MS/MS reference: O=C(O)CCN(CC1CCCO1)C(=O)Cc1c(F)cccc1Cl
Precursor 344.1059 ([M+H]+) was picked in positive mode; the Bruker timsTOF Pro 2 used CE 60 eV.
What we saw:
# Low abundance (below 5%)
67.054 / 84.081 / 96.081
# Less abundant (5-30%)
70.065 / 85.065 / 107.030 / 108.037 / 114.092
# Abundant (above 30% of base peak)
143.006
